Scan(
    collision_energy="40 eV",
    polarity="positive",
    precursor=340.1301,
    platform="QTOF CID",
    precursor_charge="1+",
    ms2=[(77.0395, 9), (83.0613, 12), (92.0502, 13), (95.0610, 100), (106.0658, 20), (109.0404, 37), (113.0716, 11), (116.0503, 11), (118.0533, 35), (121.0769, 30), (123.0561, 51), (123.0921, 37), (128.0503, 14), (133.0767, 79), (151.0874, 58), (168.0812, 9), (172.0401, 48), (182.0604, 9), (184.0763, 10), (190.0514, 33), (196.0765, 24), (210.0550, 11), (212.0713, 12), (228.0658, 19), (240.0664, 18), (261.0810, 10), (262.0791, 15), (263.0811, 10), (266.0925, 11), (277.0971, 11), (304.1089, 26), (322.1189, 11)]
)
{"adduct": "[M+H]+", "candidate_formulas": "C18H17N3O4 (+2.7 ppm), C10H21F4N3O3S (-3.4 ppm), C9H22N7O3PS (-4.2 ppm), C16H16F3N3O2 (+9.9 ppm); 61 CHNOPSFCl formulas within 10 ppm", "formula": "C18H17N3O4", "precursor_ion": "C18H18N3O4+", "smiles": "Cn1nccc1C1OCCC1NC(=O)c1coc(=O)c2ccccc12"}
